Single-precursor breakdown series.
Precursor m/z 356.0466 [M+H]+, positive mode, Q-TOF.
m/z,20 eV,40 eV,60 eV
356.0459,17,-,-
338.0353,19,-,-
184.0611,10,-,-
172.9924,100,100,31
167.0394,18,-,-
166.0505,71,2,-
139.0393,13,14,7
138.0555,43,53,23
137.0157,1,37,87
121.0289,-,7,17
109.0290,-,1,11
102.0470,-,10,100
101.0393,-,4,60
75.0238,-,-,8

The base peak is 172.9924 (C8H7Cl2+) when the collision energy is low and 102.0470 (C8H6+) when it is high.
FRAGMENTS: 338.0353 C16H14Cl2NO3+, 172.9924 C8H7Cl2+, 166.0505 C8H8NO3+, 139.0393 C7H7O3+, 138.0555 C7H8NO2+, 137.0157 C8H6Cl+, 121.0289 C7H5O2+, 109.0290 C6H5O2+
FORMULA: C16H15Cl2NO4
SMILES: c1(C)coc(CC(=O)O)c1C(=O)NC(C)c1ccc(Cl)cc1Cl
